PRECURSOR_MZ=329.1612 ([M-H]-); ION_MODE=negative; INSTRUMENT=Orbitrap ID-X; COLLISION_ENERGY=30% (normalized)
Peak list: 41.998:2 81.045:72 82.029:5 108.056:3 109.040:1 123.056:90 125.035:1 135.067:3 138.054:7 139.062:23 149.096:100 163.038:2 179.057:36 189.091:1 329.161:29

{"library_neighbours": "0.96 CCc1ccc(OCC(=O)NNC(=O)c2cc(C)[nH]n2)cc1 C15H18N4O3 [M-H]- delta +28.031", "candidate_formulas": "C17H22N4O3 (-2.2 ppm), C14H28F2O4S (+2.5 ppm), C9H24ClFN8O2 (-3.0 ppm), C17H25ClF2N2 (+3.2 ppm), C10H27FN6OS2 (+3.9 ppm); 21 CHNOPSFCl formulas within 5 ppm", "formula": "C17H22N4O3", "fragments": "179.057 C7H7N4O2-, 149.096 C10H13O-, 139.062 C5H7N4O-, 138.054 C5H6N4O-, 81.045 C4H5N2-", "groups": "amide; benzene ring; pyrazole", "smiles": "Cc1ccc(C(C)C)c(OCC(=O)NNC(=O)c2cc(C)[nH]n2)c1", "name": "N'-[(2-isopropyl-5-methylphenoxy)acetyl]-3-methyl-1H-pyrazole-5-carbohydrazide"}
